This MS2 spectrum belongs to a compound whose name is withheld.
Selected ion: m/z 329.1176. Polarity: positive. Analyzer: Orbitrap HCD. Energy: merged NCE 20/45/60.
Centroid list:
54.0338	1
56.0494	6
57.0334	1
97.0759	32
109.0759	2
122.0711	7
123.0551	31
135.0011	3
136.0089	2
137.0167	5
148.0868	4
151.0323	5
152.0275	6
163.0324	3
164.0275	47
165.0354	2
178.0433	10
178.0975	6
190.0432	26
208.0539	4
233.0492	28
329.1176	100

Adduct [M+H]+ -> M = 329.1176 - 1.0073 = 328.1103 Da
The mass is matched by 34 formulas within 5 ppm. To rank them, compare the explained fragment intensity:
C15H16N6OS -0.9 ppm, 100%
C12H17FN6O2S -4.4 ppm, 100%
C9H15F3N6O4 -1.1 ppm, 90%
Coverage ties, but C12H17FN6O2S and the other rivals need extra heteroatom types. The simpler C15H16N6OS is right (-0.9 ppm; RDBE 11).
Explained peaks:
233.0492 C10H9N4OS+, loss of C5H8N2
190.0432 C9H8N3S+, loss of C6H9N3O
178.0433 C8H8N3S+, loss of C7H9N3O
164.0275 C7H6N3S+, loss of C8H11N3O
152.0275 C6H6N3S+, loss of C9H11N3O
123.0551 C6H7N2O+, loss of C9H10N4S
122.0711 C6H8N3+, loss of C9H9N3OS
97.0759 C5H9N2+, loss of C10H8N4OS
56.0494 C3H6N+, loss of C12H11N5OS
The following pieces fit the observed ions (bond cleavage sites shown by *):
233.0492 *C(=O)NC1CN(c2ncnc3ccsc23)C1
190.0432 *C1CN(c2ncnc3ccsc23)C1
178.0433 *CN(C*)c1ncnc2ccsc12
152.0275 *N(*)c1ncnc2ccsc12
What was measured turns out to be Cc1cc(C(=O)NC2CN(c3ncnc4ccsc34)C2)n(C)n1, i.e. C15H16N6OS.
